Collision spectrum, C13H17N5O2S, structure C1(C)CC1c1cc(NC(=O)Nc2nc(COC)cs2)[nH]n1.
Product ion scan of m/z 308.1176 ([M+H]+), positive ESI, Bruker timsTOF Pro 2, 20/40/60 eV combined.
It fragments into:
70.996	3
86.007	3
110.036	3
113.018	100
122.036	58
136.051	4
138.103	6
138.997	6
145.044	35
164.083	77
276.093	18
308.119	4
Collision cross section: 175.7
